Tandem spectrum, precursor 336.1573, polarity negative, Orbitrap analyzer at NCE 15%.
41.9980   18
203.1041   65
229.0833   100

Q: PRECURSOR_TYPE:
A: [M-H]-
Q: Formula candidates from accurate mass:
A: C17H19N7O (-1.6 ppm), C12H19F4N7 (+2.3 ppm), C14H28FN3OS2 (-3.6 ppm), C19H28ClNS (+4.4 ppm), C11H24ClN7O3 (+4.9 ppm); 18 CHNOPSFCl formulas within 5 ppm
Q: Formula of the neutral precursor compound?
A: C17H19N7O
Q: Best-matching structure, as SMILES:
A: c1ccnn1-c1ccc(NCCNC(=O)Nc2ccc(C)cc2)nn1
